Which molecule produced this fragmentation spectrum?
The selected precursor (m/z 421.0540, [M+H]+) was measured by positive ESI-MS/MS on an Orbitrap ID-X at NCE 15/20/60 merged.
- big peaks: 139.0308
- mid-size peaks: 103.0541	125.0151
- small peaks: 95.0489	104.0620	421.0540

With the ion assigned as [M+H]+, the free molecule has mass 421.0540 - 1.0073 = 420.0467.
Mass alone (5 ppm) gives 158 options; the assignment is C20H18Cl2N2O2S, error +0.3 ppm, RDBE 12.
Product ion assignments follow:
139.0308 C8H8Cl+, loss of C12H11ClN2O2S
125.0151 C7H6Cl+, loss of C13H13ClN2O2S; chlorobenzyl
103.0541 C8H7+, loss of C12H12Cl2N2O2S
Pieces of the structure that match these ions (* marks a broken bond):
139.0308 *Cc1ccc(Cl)cc1C
103.0541 *Cc1ccc(*)cc1C
ID: s1c(CN(Cc2ccc(Cl)cc2)Cc2ccc(Cl)cc2C)ccc1[N+](=O)[O-]  FORMULA: C20H18Cl2N2O2S
